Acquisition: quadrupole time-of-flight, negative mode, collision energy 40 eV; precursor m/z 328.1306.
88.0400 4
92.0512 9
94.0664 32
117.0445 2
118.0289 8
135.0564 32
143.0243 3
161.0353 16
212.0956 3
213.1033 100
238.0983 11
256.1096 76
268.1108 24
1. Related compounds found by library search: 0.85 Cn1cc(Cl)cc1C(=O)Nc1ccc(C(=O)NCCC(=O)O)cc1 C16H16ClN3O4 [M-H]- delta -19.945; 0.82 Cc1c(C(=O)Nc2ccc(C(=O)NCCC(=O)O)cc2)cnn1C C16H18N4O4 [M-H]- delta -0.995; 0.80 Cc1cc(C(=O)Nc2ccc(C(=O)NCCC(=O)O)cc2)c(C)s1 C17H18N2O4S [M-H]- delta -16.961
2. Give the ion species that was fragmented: [M-H]-
3. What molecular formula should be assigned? C17H19N3O4
4. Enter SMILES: Cc1ccc(C(=O)Nc2ccc(C(=O)NCCC(=O)O)cc2)n1C
